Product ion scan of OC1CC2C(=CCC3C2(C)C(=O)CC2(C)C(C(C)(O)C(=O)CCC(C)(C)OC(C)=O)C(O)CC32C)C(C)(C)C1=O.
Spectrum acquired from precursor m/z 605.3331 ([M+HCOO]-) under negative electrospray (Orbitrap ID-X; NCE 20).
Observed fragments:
{59.013, 100} (C2H3O2-);{481.296, 10} (C30H41O5-);{499.307, 8} (C30H43O6-);{541.318, 3} (C32H45O7-);{559.328, 16} (C32H47O8-)
